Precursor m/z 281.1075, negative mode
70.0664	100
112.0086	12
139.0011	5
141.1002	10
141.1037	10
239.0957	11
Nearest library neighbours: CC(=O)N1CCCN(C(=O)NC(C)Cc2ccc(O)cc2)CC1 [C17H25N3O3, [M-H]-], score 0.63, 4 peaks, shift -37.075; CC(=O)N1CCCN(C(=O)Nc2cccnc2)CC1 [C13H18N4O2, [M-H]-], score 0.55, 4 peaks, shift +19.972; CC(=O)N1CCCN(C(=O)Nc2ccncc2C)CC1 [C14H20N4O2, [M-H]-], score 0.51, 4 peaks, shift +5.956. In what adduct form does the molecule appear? [M-H]-. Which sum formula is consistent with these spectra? C12H18N4O2S. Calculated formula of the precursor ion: C12H17N4O2S-. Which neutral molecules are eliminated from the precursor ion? C2H2O (ketene) to 239.0957. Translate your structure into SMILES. CC(=O)N1CCCN(C(=O)Nc2nc(C)cs2)CC1. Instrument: Bruker timsTOF Pro 2. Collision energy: 40 eV. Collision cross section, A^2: 167.8.
